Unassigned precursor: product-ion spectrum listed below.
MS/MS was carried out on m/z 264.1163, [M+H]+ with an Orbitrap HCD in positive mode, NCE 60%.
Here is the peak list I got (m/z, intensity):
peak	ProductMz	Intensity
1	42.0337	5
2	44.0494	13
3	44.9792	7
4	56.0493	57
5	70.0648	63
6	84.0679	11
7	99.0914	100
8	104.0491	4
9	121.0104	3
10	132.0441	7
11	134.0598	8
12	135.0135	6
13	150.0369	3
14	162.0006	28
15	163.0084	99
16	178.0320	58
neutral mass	263.1092
formula	C13H17N3OS
groups	methoxy, secondary amine, tertiary amine, benzene ring, piperazine, thiazole
smiles	COc1ccc2nc(CN3CCNCC3)sc2c1
